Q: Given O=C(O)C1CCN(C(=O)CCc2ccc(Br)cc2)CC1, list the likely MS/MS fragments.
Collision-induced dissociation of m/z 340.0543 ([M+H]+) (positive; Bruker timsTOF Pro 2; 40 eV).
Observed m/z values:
182.9797|81,
168.9649|100,
124.1131|30,
112.0757|54,
104.0619|50,
84.0801|81
Collision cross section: 172.2
